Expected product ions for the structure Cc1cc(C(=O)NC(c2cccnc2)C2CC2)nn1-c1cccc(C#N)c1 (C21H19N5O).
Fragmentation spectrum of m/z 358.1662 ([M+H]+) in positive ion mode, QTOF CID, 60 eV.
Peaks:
90.047  7
103.055  9
114.035  8
115.055  6
117.058  100
128.050  6
130.066  81
132.081  17
141.045  11
155.061  15
167.049  26
210.067  46
CCS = 201.7
